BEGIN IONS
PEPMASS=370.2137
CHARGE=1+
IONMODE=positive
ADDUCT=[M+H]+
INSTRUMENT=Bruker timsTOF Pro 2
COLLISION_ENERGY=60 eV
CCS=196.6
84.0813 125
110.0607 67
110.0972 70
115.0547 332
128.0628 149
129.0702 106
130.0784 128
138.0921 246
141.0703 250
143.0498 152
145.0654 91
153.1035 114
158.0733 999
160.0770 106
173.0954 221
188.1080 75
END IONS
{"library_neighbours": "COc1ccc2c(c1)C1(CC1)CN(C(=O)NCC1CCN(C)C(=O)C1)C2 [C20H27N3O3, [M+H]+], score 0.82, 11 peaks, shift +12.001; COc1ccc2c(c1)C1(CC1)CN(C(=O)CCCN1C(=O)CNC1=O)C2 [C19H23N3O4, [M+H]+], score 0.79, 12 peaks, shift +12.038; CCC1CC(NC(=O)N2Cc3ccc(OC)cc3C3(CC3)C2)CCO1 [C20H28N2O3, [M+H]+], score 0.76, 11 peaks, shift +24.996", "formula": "C21H27N3O3", "fragments": "173.0954 C12H13O+; 158.0733 C9H8N3+; 141.0703 C11H9+; 138.0921 C8H12NO+; 115.0547 C9H7+", "diagnostic_ions": "84.0813 = tetrahydropyridinium (piperidine type)", "groups": "lactam, methoxy, urea, benzene ring, piperidine", "smiles": "COc1ccc2c(c1)C1(CC1)CN(C(=O)NC1CC3CCCCN3C1=O)C2"}
